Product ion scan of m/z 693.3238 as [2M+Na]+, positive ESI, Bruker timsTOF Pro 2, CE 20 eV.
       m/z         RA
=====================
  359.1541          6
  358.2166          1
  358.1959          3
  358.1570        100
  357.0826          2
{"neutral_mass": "335.1667", "formula": "C17H25N3O2S"}
